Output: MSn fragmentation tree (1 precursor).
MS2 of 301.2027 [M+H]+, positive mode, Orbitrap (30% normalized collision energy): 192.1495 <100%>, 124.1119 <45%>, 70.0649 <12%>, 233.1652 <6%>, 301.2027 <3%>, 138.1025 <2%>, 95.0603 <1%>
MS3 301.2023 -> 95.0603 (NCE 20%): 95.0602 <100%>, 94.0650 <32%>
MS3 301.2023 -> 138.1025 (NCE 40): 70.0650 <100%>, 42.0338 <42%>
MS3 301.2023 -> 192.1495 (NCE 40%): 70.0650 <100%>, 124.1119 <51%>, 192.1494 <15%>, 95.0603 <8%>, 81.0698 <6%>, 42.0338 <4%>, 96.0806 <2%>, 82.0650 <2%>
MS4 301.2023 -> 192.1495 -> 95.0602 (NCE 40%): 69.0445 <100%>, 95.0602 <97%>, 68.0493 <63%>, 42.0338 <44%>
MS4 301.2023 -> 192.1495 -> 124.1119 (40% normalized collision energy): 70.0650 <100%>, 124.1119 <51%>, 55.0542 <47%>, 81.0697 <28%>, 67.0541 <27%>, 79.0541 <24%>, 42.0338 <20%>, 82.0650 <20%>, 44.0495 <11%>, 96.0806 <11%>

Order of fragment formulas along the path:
C17H25N4O+ -(C12H18N2O)-> C5H7N2+
C17H25N4O+ -(C10H13NO)-> C7H12N3+
C17H25N4O+ -(C6H7NO)-> C11H18N3+ -(C6H11N)-> C5H7N2+
C17H25N4O+ -(C6H7NO)-> C11H18N3+ -(C3H4N2)-> C8H14N+
Question: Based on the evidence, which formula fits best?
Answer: C17H24N4O
Question: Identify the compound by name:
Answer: 2-methyl-6-({1-[2-(1H-pyrazol-1-yl)ethyl]piperidin-3-yl}methoxy)pyridine
Question: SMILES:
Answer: C1CC(COc2cccc(C)n2)CN(CCn2cccn2)C1
